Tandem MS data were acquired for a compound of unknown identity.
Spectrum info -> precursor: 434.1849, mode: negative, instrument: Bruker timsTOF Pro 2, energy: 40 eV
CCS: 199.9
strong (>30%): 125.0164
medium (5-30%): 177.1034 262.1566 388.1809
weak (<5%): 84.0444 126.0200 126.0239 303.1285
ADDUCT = [M+HCOO]-
FORMULA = C21H28ClN3O2
SMILES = c1cc(Cl)ccc1CC1(NC(=O)Cc2c(CC)nn(C)c2CC)CCOC1
